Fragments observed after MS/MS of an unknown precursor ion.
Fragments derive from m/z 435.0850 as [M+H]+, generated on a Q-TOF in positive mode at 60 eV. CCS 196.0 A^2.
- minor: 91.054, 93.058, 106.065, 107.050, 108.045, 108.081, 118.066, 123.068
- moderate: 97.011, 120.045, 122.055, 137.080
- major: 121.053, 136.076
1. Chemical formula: C20H19FN2O4S2
2. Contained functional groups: amide; methoxy; aniline nitrogen; sulfonamide; benzene ring; thiophene; aryl fluoride
3. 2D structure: COc1ccccc1N(CC(=O)NCc1cccs1)S(=O)(=O)c1ccc(F)cc1
